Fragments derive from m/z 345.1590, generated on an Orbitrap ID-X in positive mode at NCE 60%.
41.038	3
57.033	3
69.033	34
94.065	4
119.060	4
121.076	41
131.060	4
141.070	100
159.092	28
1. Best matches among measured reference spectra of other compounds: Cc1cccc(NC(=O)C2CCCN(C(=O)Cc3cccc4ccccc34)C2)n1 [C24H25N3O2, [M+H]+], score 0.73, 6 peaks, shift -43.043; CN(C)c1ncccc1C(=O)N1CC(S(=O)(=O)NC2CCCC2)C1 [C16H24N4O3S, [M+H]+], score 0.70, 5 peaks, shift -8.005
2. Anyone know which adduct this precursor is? [M+H]+
3. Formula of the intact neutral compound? C22H20N2O2
4. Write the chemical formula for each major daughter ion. 159.092 C10H11N2+; 141.070 C11H9+; 131.060 C8H7N2+; 121.076 C7H9N2+; 119.060 C7H7N2+; 94.065 C6H8N+; 69.033 C4H5O+; 41.038 C3H5+
5. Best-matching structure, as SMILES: CC1CN(C(=O)Cc2cccc3ccccc23)c2ccccc2NC1=O
